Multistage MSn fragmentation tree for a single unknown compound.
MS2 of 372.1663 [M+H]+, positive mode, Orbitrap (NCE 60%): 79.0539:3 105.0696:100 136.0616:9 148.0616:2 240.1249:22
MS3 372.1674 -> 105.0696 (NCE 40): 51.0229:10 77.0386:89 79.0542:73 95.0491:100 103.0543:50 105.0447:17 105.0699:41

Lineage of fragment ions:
C18H22N5O4+ -(C10H13N5O4)-> C8H9+
Neutral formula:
C18H21N5O4
Give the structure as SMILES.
OCC1OC(n2cnc3c(NCCc4ccccc4)ncnc32)C(O)C1O
